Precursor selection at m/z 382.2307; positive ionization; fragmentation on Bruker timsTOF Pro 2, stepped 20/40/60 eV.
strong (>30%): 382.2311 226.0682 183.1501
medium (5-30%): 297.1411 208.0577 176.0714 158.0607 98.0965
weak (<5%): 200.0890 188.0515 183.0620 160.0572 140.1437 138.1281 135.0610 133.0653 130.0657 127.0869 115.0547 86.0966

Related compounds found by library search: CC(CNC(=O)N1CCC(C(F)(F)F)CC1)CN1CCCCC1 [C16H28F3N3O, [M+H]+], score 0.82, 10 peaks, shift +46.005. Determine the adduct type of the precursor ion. [M+H]+. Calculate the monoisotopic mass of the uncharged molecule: 381.2228. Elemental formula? C20H29F2N3O2. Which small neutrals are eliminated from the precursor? C5H11N (piperidine) to 297.1411. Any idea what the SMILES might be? CC(CNC(=O)N1CCc2ccc(OC(F)F)cc2C1)CN1CCCCC1. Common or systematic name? 7-(difluoromethoxy)-N-[2-methyl-3-(piperidin-1-yl)propyl]-1,2,3,4-tetrahydroisoquinoline-2-carboxamide.
